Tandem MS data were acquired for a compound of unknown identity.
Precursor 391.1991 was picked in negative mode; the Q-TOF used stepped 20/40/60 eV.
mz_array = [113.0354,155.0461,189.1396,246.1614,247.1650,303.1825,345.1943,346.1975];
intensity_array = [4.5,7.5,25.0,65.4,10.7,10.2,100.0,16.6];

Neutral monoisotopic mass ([M+HCOO]-): 391.1991 - 44.9982 = 346.2009 Da
Taking C18H26N4O3 from the 28 candidates at 10 ppm (+1.2 ppm error, RDBE 8).
Sub-formulas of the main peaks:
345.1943 C18H25N4O3-, loss of formic acid from the adduct (CH2O2)
303.1825 C16H23N4O2-, loss of C3H4O3
246.1614 C14H20N3O-, loss of C5H7NO4
189.1396 C12H17N2-, loss of C7H10N2O5
155.0461 C6H7N2O3-, loss of C13H20N2O2
113.0354 C4H5N2O2-, loss of C15H22N2O3
Substructure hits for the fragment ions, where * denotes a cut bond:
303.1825 *NCC(=O)NCC(=O)Nc1cccc(N2CCCCCC2)c1
246.1614 *NCC(=O)Nc1cccc(N2CCCCCC2)c1
189.1396 *Nc1cccc(N2CCCCCC2)c1
155.0461 *C(=O)CNC(=O)CNC(C)=O
We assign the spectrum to N-({[3-(azepan-1-yl)phenyl]carbamoyl}methyl)-2-acetamidoacetamide, formula C18H26N4O3, SMILES CC(=O)NCC(=O)NCC(=O)Nc1cccc(N2CCCCCC2)c1.
